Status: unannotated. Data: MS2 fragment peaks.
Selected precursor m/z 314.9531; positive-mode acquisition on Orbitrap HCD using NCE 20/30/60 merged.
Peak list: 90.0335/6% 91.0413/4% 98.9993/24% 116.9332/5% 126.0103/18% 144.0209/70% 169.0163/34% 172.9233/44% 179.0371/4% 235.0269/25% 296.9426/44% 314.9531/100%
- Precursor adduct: [M+H]+
- Molecular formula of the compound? C11H8BrClN2O2
- Which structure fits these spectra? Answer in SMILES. Cc1nc(NC(=O)c2ccc(Br)o2)ccc1Cl
